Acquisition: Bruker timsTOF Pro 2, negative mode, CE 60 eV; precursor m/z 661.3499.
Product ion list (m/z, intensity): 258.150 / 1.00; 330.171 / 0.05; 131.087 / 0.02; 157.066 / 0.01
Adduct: [2M-H]-
Which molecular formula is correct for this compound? C19H25NO4
Write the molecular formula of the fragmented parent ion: C38H49N2O8-
Assign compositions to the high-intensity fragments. 330.171 C19H24NO4-, 258.150 C16H20NO2-
Connectivity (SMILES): Cc1ccccc1C1CC1C(=O)N(CCC(=O)O)C1CCOCC1
